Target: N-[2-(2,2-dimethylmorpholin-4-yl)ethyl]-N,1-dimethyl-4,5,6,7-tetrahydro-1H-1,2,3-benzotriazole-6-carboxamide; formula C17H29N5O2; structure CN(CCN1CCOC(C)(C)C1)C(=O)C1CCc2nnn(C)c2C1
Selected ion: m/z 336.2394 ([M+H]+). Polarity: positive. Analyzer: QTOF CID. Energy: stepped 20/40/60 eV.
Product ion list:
strong: 221.1402 [C11H17N4O+] 336.2399 [C17H30N5O2+] 138.0922 [C8H12NO+] 112.0764 [C6H10NO+]. medium: 108.0815 [C7H10N+] 193.1344 [C11H17N2O+] 86.0604 [C4H8NO+] 142.1232 [C8H16NO+] 93.0580 [C6H7N+]. weak: 136.0762 [C8H10NO+] 136.0879 [C7H10N3+] 79.0544 [C6H7+].
